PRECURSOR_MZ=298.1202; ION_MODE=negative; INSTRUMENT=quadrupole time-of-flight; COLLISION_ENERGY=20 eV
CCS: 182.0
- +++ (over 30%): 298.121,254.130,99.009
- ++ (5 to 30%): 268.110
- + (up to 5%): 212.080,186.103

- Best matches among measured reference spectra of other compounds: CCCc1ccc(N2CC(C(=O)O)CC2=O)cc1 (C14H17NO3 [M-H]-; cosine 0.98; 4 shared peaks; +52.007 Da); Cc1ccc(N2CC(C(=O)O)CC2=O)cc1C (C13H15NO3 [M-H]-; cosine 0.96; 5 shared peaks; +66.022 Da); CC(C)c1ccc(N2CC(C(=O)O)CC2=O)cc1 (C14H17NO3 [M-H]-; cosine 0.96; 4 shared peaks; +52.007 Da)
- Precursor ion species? [M-H]-
- Monoisotopic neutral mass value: 299.1270
- Formula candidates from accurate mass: C16H17N3O3 (+1.6 ppm), C11H23F2N3S2 (-8.9 ppm), C10H22ClN3O5 (+9.0 ppm); 32 CHNOPSFCl formulas within 10 ppm
- State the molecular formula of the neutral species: C16H17N3O3
- Precursor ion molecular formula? C16H16N3O3-
- Give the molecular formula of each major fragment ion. 268.110 C15H14N3O2-, 254.130 C15H16N3O-, 99.009 C4H3O3-
- Identify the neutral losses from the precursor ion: CH2O (formaldehyde) to 268.110; CO2 (carbon dioxide) to 254.130
- Identify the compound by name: 1-[3-(3,5-dimethyl-1H-pyrazol-1-yl)phenyl]-5-oxopyrrolidine-3-carboxylic acid
- SMILES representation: Cc1cc(C)n(-c2cccc(N3CC(C(=O)O)CC3=O)c2)n1
